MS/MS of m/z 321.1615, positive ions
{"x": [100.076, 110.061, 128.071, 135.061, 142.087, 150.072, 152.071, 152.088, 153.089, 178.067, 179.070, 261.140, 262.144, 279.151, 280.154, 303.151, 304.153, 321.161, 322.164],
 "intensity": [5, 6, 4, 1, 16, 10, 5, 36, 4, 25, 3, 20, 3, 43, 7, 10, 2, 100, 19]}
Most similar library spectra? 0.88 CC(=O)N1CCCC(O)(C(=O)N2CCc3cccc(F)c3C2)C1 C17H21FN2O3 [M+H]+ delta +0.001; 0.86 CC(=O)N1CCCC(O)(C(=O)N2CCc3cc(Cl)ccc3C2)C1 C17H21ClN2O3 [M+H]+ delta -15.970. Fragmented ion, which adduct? [M+H]+. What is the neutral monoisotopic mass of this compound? 320.1536. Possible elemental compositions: C19H25ClO2 (-0.3 ppm), C17H21FN2O3 (+1.9 ppm), C13H25F4O2P (+4.4 ppm); 33 CHNOPSFCl formulas within 10 ppm. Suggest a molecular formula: C17H21FN2O3. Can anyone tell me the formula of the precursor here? C17H22FN2O3+. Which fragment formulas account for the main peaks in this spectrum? 279.151 C15H20FN2O2+, 261.140 C15H18FN2O+, 178.067 C10H9FNO+, 152.088 C9H11FN+, 142.087 C7H12NO2+. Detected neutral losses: C2H2O (ketene) to 279.151. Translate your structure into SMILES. CC(=O)N1CCCC(O)(C(=O)N2CCc3cc(F)ccc3C2)C1. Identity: 1-[3-(6-fluoro-1,2,3,4-tetrahydroisoquinoline-2-carbonyl)-3-hydroxypiperidin-1-yl]ethan-1-one. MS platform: Bruker timsTOF Pro 2. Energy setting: 20 eV. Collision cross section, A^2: 172.6.
